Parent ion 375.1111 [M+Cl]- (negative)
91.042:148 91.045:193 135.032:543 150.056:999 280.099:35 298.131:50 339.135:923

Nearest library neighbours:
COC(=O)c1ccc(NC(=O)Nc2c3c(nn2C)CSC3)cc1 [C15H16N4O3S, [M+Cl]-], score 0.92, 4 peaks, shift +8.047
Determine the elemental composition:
C19H20N2O4
Peak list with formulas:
339.135 C19H19N2O4-; 298.131 C17H18N2O3-; 280.099 C17H14NO3-; 150.056 C8H8NO2-; 91.045 C6H5N-
So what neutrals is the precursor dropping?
ClH (hydrogen chloride) to 339.135
Anyone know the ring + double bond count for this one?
11
What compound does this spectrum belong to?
methyl 4-(3-acetamido-3-phenylpropanamido)benzoate
SMILES:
COC(=O)c1ccc(NC(=O)CC(NC(C)=O)c2ccccc2)cc1
Instrument:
Bruker timsTOF Pro 2
Energy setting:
20/40/60 eV combined
Collision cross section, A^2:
194.1
